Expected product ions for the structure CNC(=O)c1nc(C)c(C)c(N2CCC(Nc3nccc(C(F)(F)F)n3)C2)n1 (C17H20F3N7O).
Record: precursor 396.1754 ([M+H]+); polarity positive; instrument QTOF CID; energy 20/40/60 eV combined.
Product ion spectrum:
high, >30%:
396.178 [C17H21F3N7O+]
mid, 5-30%:
174.104; 188.044 [C7H5F3N3+]; 216.075 [C9H9F3N3+]; 233.141 [C12H17N4O+]; 309.109 [C13H12F3N6+]; 337.140 [C15H16F3N6+]
low, <5%:
175.100; 176.113; 181.109 [C8H13N4O+]; 185.084; 378.166 [C17H19F3N7+]
CCS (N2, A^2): 187.9
